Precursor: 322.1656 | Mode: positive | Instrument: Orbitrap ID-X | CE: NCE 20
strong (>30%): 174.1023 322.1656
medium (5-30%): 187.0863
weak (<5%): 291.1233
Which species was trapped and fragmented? [M+H]+
Possible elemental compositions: C10H23N7O3S (0.0 ppm), C18H27NS2 (-0.5 ppm), C18H19N5O (-2.0 ppm), C13H19F4N5 (+2.1 ppm), C17H23NO5 (+2.2 ppm); 12 CHNOPSFCl formulas within 5 ppm
Chemical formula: C18H19N5O
Exercise: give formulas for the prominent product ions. 187.0863 C11H11N2O+; 174.1023 C10H12N3+
Detected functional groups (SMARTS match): benzene ring
Tentative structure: CN(c1nc2ccccc2o1)C1CN(c2cc3c(nn2)CCC3)C1
